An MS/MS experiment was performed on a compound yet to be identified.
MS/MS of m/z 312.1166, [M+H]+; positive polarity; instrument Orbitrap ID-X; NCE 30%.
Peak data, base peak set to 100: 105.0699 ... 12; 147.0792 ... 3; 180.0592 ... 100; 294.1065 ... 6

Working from [M+H]+: M = 312.1166 - 1.0073 = 311.1093 Da.
Elemental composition C17H17N3OS (+0.3 ppm, RDBE 11), picked from 17 formulas within 5 ppm.
Annotated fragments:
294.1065 C17H16N3S+, loss of water (H2O)
180.0592 C8H10N3S+, loss of C9H8O
105.0699 C8H9+, loss of C9H9N3OS
Annotation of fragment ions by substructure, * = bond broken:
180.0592 *Nc1cc(-c2ccn[nH]2)sc1C
105.0699 *CCc1ccccc1
Identification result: N-[2-METHYL-5-(1H-PYRAZOL-5-YL)THIOPHEN-3-YL]-3-PHENYLPROPANAMIDE (C17H17N3OS) with SMILES Cc1sc(-c2ccn[nH]2)cc1NC(=O)CCc1ccccc1.
